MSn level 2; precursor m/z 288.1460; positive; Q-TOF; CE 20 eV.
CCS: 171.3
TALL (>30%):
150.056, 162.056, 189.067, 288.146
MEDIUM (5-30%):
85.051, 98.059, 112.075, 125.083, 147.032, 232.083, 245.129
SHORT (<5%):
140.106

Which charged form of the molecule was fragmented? [M+H]+. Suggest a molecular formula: C14H17N5O2. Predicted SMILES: CCCCn1nnnc1COc1ccc(C#N)cc1OC.
